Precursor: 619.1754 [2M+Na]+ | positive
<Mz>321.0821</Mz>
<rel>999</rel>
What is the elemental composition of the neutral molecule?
C14H13F3N2O2
Instrument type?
Bruker timsTOF Pro 2
Collision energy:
40 eV
Collision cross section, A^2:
221.9
